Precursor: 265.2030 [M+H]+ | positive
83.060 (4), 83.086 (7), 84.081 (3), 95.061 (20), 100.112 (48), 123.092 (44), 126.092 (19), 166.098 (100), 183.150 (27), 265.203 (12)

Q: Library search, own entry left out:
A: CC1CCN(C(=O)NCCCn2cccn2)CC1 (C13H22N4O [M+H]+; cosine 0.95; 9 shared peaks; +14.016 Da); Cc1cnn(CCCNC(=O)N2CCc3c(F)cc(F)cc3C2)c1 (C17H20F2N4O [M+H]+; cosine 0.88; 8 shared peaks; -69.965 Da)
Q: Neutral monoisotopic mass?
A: 264.1950
Q: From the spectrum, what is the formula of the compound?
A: C14H24N4O
Q: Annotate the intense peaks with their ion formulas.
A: 166.098 C8H12N3O+, 123.092 C7H11N2+, 100.112 C6H14N+
Q: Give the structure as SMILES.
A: Cc1cnn(CCCNC(=O)N2CCC(C)(C)C2)c1
Q: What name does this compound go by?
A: 3,3-dimethyl-N-[3-(4-methyl-1H-pyrazol-1-yl)propyl]pyrrolidine-1-carboxamide
Q: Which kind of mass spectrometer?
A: Bruker timsTOF Pro 2
Q: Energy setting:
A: 20/40/60 eV combined
Q: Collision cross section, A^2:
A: 166.7
